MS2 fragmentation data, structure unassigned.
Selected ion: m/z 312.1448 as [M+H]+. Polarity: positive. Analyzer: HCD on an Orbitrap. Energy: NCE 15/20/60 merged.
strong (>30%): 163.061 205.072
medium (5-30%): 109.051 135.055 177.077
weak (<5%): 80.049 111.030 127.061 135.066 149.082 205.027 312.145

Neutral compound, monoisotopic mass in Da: 311.1382. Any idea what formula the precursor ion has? C16H18N5O2+. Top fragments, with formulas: 205.072 C9H9N4O2+; 177.077 C8H9N4O+; 163.061 C7H7N4O+. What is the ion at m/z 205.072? C9H9N4O2+. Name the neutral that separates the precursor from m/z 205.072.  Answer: C7H9N. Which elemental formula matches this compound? C16H17N5O2. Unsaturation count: 11. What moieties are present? amide; benzene ring; pyrimidine. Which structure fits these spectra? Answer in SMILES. Cc1ccc(NC(=O)CCc2c(C)nc3nc[nH]n3c2=O)cc1.
